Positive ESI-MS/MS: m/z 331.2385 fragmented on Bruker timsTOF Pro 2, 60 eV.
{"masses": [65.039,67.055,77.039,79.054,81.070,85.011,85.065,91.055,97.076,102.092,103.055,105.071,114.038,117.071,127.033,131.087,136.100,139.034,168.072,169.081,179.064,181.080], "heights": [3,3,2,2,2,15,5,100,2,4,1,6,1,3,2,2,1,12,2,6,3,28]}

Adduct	[M+H]+
Formula	C20H30N2O2
Smiles	C(NC1CCCCC1Cc1ccccc1)C(=O)NC1CCOCC1
